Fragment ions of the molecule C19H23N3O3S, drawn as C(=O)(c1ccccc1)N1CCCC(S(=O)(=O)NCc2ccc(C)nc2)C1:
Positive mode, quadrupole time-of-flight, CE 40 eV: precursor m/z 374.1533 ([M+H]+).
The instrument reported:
over 30%	105.034 [C7H5O+] 106.065 [C7H8N+]
5 to 30%	77.038 [C6H5+] 188.108 [C12H14NO+]
up to 5%	79.054 [C6H7+] 123.092 [C7H11N2+]
